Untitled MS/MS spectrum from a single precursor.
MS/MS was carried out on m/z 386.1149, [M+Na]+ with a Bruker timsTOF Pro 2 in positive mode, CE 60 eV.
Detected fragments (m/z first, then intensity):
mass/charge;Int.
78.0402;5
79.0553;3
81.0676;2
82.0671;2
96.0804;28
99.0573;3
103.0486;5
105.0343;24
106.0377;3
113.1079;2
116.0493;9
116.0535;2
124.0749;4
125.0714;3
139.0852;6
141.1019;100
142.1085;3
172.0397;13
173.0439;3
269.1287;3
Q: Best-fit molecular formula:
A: C17H21N3O4S
Q: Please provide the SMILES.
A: CS(=O)(=O)NCC1CCCCN1C(=O)c1cc(-c2ccccc2)on1
